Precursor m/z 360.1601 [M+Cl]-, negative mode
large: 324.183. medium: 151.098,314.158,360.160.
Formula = C18H23N5O
Fragments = 324.183 C18H22N5O-, 151.098 C7H11N4-
Name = rac-1-[3-(dimethylamino)-6-methylpyridazin-4-yl]-3-[(1R,2S)-1-methyl-2,3-dihydro-1H-inden-2-yl]urea
Smiles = Cc1cc(NC(=O)NC2Cc3ccccc3C2C)c(N(C)C)nn1
Instrument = Orbitrap ID-X
Collision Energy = NCE 15
